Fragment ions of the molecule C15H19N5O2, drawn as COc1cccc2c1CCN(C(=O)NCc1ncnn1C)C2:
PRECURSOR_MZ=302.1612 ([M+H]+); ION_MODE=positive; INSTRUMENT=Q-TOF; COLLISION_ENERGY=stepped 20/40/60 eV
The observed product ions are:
[190.087, 12]|[175.063, 14]|[172.076, 5]|[164.108, 100]|
[147.081, 6]|[147.069, 9]|[146.061, 7]|[139.062, 73]|
[135.081, 18]|[105.071, 5]|[96.056, 70]|[91.055, 7]
